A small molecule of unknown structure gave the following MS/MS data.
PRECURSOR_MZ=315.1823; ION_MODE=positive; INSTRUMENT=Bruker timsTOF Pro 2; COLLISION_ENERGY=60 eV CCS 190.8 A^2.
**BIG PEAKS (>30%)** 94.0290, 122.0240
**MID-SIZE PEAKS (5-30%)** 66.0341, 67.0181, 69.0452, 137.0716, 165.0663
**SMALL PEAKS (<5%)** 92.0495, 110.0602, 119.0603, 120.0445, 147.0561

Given [M+H]+, one obtains M = 315.1823 - 1.0073 = 314.1750 Da.
Elemental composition C17H22N4O2 (+2.4 ppm, RDBE 9), picked from 28 formulas within 10 ppm.
Fragment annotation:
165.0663 C8H9N2O2+, loss of C9H14N2
147.0561 C8H7N2O+, loss of C9H16N2O
137.0716 C7H9N2O+, loss of C10H14N2O
122.0240 C6H4NO2+, loss of C11H19N3
119.0603 C7H7N2+, loss of C10H16N2O2
94.0290 C5H4NO+, loss of C12H19N3O
69.0452 C3H5N2+, loss of C14H18N2O2
66.0341 C4H4N+, loss of C13H19N3O2
Suggested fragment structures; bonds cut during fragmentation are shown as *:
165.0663 *CCNC(=O)c1ccnc(O*)c1
147.0561 *CCNC(=O)c1ccnc(*)c1
137.0716 *CNC(=O)c1ccnc(*)c1
122.0240 *Oc1cc(C(*)=O)ccn1
Final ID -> O=C(NCCn1ccnc1)c1ccnc(OC2CCCCC2)c1 | C17H22N4O2
